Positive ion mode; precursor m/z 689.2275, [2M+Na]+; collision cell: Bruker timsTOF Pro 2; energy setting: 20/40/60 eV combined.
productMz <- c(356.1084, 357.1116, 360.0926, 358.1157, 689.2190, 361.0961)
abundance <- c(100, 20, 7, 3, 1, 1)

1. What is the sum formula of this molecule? C15H18F3NO4
